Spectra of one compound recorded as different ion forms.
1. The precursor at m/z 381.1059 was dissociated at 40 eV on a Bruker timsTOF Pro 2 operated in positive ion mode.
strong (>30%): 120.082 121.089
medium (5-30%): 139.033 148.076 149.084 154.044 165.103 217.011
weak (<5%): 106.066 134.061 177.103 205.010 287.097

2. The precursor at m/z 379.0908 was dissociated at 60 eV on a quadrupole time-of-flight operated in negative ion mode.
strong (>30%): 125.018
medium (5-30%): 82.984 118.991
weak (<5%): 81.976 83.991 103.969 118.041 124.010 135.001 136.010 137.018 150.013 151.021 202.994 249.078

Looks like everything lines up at 380.0986 from 381.1059 as [M+H]+, 380.0981 from 379.0908 as [M-H]- neutral.
Q: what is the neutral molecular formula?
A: C16H20N4O3S2
Q: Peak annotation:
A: from the [M+H]+ precursor, 154.044 C6H8N3S+, 148.076 C9H10NO+, 139.033 C6H7N2S+, 121.089 C8H11N+, 120.082 C8H10N+
Q: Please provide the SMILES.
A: c12nc(NS(C)(=O)=O)sc1CN(C(=O)c1cccc(N(C)C)c1)CC2
Q: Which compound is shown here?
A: N-{5-[3-(dimethylamino)benzoyl]-4H,5H,6H,7H-[1,3]thiazolo[5,4-c]pyridin-2-yl}methanesulfonamide
